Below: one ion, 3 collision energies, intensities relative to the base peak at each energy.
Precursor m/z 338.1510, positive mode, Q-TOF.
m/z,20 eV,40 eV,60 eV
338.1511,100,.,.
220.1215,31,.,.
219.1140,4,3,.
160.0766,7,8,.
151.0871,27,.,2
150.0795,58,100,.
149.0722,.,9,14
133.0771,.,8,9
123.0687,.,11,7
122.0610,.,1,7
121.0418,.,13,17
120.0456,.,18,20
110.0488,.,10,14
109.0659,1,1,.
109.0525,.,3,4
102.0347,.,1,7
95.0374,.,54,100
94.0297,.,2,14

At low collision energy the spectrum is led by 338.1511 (C19H20N3O3+); at high energy, 95.0374 (C5H5NO+) takes over.
1. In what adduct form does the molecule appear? [M+H]+
2. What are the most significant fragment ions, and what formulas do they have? 220.1215 C12H16N2O2+; 151.0871 C8H11N2O+; 150.0795 C8H10N2O+; 149.0722 C8H9N2O+; 123.0687 C7H9NO+; 121.0418 C6H5N2O+; 120.0456 C7H6NO+; 110.0488 C5H6N2O+
3. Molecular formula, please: C19H19N3O3
4. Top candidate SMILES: CC1CN(C(=O)C(C)(C)Oc2ccc(C#N)cc2)c2cccnc2O1
